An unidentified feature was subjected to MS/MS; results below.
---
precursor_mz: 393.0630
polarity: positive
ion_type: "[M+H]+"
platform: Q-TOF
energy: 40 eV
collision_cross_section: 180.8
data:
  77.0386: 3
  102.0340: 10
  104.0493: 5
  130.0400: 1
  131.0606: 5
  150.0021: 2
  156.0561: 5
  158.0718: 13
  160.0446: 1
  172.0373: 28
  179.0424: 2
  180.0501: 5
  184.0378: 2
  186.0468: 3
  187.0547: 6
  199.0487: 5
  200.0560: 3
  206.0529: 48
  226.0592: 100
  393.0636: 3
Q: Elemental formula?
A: C17H11F3N4O2S
Q: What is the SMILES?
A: N#Cc1cccc(S(=O)(=O)Nc2cnn(-c3ccccc3)c2C(F)(F)F)c1
